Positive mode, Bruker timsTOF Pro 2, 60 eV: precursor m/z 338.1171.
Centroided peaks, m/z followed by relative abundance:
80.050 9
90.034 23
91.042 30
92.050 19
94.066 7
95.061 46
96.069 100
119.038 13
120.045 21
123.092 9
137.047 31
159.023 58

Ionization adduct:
[M+H]+
Which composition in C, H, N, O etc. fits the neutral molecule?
C15H19N3O4S
State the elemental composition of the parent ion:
C15H20N3O4S+
Assign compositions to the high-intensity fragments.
137.047 C7H7NO2+; 96.069 C5H8N2+; 95.061 C5H7N2+; 91.042 C6H5N+; 90.034 C6H4N+
Any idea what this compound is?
3-[3,5-dimethyl-1-(propan-2-yl)-1H-pyrazole-4-sulfonamido]benzoic acid
Structure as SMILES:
Cc1nn(C(C)C)c(C)c1S(=O)(=O)Nc1cccc(C(=O)O)c1
